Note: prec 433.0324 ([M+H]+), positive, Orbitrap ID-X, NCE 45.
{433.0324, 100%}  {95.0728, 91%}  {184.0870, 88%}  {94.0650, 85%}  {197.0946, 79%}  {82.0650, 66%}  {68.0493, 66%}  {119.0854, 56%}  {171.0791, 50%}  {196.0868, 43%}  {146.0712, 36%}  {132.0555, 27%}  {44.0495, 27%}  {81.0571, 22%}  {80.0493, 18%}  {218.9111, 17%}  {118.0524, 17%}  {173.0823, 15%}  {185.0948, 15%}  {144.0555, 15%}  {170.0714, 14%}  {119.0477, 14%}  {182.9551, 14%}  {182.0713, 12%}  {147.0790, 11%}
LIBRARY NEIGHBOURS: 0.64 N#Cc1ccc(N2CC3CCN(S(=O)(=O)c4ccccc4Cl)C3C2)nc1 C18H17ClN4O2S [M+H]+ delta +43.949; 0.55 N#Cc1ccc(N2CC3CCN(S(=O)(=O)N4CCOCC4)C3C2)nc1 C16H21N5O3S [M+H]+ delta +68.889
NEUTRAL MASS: 432.0256
FORMULA: C18H17BrN4O2S
GROUPS: nitrile, sulfonamide, benzene ring, pyridine, pyrrolidine, aryl bromide
SMILES: N#Cc1ccc(N2CC3CN(S(=O)(=O)c4ccccc4Br)CC3C2)nc1
